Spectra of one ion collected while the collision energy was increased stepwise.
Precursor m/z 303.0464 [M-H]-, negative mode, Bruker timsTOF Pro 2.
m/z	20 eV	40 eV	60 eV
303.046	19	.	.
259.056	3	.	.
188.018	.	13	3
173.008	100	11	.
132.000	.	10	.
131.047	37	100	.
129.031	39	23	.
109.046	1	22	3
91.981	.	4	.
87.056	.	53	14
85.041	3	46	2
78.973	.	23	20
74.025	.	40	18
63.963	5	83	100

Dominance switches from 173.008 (C7H6FO2S-) to 63.963 (O2S-) across the collision energy range.
Main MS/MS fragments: 173.008 C7H6FO2S-; 131.047 C4H7N2O3-; 129.031 C4H5N2O3-; 109.046 C7H6F-; 87.056 C3H7N2O-; 85.041 C3H5N2O-; 78.973 HNO2S-; 74.025 C2H4NO2-
Which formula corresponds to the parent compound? C11H13FN2O5S
Structure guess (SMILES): c1cc(CS(=O)(=O)NCC(=O)NCC(=O)O)ccc1F
